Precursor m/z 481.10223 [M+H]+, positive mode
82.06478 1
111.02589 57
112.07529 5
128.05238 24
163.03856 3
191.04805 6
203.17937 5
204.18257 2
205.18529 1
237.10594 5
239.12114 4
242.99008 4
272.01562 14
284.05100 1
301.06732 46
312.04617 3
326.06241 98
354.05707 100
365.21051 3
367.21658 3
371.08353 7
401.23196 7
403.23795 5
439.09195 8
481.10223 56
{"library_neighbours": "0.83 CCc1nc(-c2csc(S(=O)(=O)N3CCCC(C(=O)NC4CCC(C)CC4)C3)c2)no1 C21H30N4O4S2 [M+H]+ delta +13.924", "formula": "C20H24N4O4S3", "precursor_ion": "C20H25N4O4S3+", "smiles": "Cc1nc(-c2cc(S(=O)(=O)N3CCC(C(=O)NCCc4cccs4)CC3)c(C)s2)no1", "instrument": "Orbitrap ID-X", "collision_energy": "NCE 20%"}
